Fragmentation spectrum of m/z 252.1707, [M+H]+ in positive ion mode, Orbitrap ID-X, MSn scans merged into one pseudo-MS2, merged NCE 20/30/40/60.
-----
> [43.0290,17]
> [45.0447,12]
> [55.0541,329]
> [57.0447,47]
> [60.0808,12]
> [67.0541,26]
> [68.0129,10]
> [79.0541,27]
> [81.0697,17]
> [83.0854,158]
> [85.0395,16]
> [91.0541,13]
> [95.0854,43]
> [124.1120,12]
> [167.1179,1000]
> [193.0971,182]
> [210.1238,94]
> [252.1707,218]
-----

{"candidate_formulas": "C13H21N3O2 (+0.2 ppm), C8H22ClN7 (+3.6 ppm), C10H22FN3O3 (-4.4 ppm)", "formula": "C13H21N3O2", "precursor_ion": "C13H22N3O2+", "rdbe": "5", "smiles": "CC(C)NC(=O)Nc1cc(C2(C)CCCC2)on1"}
